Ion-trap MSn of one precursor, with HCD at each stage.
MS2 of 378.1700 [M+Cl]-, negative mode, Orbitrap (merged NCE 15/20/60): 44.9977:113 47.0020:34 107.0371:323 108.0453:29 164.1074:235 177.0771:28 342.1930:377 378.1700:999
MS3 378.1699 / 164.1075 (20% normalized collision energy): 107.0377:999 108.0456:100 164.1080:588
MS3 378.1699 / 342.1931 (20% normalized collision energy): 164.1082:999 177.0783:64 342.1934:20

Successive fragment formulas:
C18H25ClN5O2-, minus C8H11ClN4O gives C10H14NO-
C18H25ClN5O2-, minus ClH gives C18H24N5O2-
Formula: C18H25N5O2
Smiles: Cc1nc2n(n1)CC(NC(=O)Nc1cccc(OCC(C)C)c1)CC2
